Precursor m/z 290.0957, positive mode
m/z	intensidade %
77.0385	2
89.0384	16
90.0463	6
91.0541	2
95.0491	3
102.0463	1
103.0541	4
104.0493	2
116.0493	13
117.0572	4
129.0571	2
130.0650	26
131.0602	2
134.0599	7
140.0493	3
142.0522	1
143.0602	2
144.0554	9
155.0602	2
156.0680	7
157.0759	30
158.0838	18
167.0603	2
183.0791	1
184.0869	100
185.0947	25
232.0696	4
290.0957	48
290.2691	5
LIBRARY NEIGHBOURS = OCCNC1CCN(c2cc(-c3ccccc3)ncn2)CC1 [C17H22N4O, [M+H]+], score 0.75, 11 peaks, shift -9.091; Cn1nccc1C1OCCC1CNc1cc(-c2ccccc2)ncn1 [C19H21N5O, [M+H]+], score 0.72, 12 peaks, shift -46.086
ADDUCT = [M+H-H2O]+
NEUTRAL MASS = 307.0991
CANDIDATE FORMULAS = C14H17N3O3S (-0.2 ppm), C12H11F2N7O (-1.1 ppm), C9H18ClN7OS (+2.5 ppm), C11H18FN3O4S (-4.0 ppm); 25 CHNOPSFCl formulas within 5 ppm
FORMULA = C14H17N3O3S
FRAGMENTS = 185.0947 C11H11N3+, 184.0869 C11H10N3+, 157.0759 C10H9N2+
GROUPS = alcohol; sulfonamide; benzene ring; pyrazole
SMILES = O=S(=O)(NCC(O)c1ccc(-n2cccn2)cc1)C1CC1
INSTRUMENT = Orbitrap ID-X, MSn scans merged into one pseudo-MS2
COLLISION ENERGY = stepped or merged NCE 20/30/40/60
